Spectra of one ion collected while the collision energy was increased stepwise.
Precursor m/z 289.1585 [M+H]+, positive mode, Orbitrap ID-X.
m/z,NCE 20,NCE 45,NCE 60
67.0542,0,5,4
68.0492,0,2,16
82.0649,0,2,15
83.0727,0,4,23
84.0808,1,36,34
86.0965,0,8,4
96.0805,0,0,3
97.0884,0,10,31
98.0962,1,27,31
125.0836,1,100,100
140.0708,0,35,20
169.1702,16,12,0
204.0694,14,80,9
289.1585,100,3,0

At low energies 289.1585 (C13H25N2O3S+) dominates the spectrum; 125.0836 (C7H11NO+) does so at high energies.
- What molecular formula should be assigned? C13H24N2O3S
- Canonical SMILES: CS(=O)(=O)CC(=O)N1CCCC1CN1CCCCC1
